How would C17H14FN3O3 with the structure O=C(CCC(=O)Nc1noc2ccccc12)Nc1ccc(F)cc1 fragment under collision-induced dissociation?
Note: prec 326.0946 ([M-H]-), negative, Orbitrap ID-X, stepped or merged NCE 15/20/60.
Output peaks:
{"data": {"110.041": [7, "C6H5FN-"], "133.040": [58, "C7H5N2O-"], "162.036": 2, "164.051": [22, "C9H7FNO-"], "192.046": 100}}
